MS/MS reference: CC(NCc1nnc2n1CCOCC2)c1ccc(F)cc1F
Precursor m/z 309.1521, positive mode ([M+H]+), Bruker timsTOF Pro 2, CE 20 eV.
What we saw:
169.1092  1.00 (C7H13N4O+), 140.0827  0.33 (C6H10N3O+), 309.1522  0.28 (C15H19F2N4O+), 141.0520  0.13 (C8H7F2+), 152.0828  0.12 (C7H10N3O+)
CCS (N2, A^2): 164.4
